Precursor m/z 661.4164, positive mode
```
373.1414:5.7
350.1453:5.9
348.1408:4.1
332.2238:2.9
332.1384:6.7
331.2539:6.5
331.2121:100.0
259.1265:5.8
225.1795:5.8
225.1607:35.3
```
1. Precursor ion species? [2M+H]+
2. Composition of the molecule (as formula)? C18H26N4O2
3. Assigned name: 2-[1-(4-cyano-1-methyl-1H-pyrrole-2-carbonyl)piperidin-4-yl]-N-methyl-N-(propan-2-yl)acetamide
4. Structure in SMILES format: CC(C)N(C)C(=O)CC1CCN(C(=O)c2cc(C#N)cn2C)CC1
5. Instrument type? Bruker timsTOF Pro 2
6. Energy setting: stepped 20/40/60 eV
7. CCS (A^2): 249.8
